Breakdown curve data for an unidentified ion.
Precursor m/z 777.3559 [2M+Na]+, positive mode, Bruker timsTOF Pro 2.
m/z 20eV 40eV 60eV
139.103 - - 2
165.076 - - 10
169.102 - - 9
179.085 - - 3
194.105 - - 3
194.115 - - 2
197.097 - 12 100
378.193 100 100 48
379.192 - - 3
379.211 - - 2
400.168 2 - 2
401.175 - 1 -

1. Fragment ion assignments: 197.097 C14H13O+
2. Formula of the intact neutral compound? C21H23N5O2
3. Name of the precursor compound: 1-{[2-(3-methylphenoxy)phenyl]methyl}-3-{5H,6H,7H,8H-[1,2,4]triazolo[1,5-a]pyridin-6-yl}urea
4. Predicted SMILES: Cc1cccc(Oc2ccccc2CNC(=O)NC2CCc3ncnn3C2)c1
